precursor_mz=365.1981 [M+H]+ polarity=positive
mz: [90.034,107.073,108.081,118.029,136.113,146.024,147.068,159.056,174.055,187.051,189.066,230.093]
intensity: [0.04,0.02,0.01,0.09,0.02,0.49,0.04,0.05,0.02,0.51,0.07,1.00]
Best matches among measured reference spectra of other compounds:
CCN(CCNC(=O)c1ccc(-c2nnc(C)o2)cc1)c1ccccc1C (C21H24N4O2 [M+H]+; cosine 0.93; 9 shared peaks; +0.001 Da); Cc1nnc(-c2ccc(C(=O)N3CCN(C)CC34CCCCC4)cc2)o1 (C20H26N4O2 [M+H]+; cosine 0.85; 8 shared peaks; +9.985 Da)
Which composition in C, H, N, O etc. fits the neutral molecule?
C21H24N4O2
What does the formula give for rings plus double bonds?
12
Substructure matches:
amide, aniline nitrogen, benzene ring
2D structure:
CCN(CCNC(=O)c1cccc(-c2nnc(C)o2)c1)c1ccccc1C
Proposed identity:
N-{2-[ethyl(2-methylphenyl)amino]ethyl}-3-(5-methyl-1,3,4-oxadiazol-2-yl)benzamide
MS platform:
Bruker timsTOF Pro 2
Collision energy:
40 eV
CCS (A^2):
197.2
